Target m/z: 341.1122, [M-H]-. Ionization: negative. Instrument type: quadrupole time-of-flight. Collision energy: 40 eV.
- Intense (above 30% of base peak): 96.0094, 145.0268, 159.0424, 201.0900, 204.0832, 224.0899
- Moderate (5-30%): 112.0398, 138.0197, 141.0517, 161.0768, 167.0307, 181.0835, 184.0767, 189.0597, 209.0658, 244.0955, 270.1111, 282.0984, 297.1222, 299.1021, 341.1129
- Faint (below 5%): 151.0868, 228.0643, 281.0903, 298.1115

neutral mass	342.1191
fragments	297.1222 C15H16F3N2O-, 270.1111 C14H15F3NO-, 204.0832 C12H11FNO-, 145.0268 C7H4F3-, 96.0094 C4H2NO2-
formula	C16H17F3N2O3
smiles	CC(C)(NC(=O)CC1CC(=O)NC1=O)c1cccc(C(F)(F)F)c1
